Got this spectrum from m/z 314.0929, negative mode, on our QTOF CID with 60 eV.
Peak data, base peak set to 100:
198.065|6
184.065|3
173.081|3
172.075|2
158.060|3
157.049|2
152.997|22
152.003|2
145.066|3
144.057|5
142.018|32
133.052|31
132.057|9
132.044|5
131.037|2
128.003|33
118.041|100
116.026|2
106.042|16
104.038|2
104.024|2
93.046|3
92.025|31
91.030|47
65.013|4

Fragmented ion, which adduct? [M-H]-
Enter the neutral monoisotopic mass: 315.0999
Report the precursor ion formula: C14H13ClN7-
Annotate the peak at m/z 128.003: C4H3ClN3-
Which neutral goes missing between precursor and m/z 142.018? C9H8N4
Formula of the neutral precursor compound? C14H14ClN7
Index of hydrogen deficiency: 11
Output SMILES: Clc1cnc(N2CCC(Nc3ccc4nccn4n3)C2)nc1
